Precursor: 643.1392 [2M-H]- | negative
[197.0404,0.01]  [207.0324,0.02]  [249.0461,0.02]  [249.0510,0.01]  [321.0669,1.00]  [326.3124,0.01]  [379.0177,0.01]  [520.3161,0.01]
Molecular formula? C13H14N4O4S. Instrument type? Bruker timsTOF Pro 2. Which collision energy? 20 eV. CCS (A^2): 287.2.
